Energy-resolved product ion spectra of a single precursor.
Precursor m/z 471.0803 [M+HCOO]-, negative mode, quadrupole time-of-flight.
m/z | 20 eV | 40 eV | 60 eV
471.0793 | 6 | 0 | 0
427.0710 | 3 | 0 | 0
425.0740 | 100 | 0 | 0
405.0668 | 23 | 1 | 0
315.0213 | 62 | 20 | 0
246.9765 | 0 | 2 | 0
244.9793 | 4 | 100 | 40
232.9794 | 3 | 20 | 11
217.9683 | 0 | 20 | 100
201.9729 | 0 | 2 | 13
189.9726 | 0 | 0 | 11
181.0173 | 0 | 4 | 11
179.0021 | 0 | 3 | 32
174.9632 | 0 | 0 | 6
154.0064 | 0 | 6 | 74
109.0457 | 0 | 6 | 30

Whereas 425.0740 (C19H19ClFN2O4S-) is the most intense fragment under gentle conditions, 217.9683 (C7H5ClNO3S-) prevails under harsh ones.
{"fragments": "425.0740 C19H19ClFN2O4S-, 315.0213 C12H12ClN2O4S-, 244.9793 C8H6ClN2O3S-, 232.9794 C7H6ClN2O3S-, 217.9683 C7H5ClNO3S-, 201.9729 C7H5ClNO2S-, 189.9726 C6H5ClNO2S-, 154.0064 C7H5ClNO-", "formula": "C19H20ClFN2O4S", "name": "3-chloro-5-({4-[(2-fluorophenyl)methyl]-4-hydroxypiperidin-1-yl}sulfonyl)benzamide", "smiles": "NC(=O)c1cc(Cl)cc(S(=O)(=O)N2CCC(O)(Cc3ccccc3F)CC2)c1"}
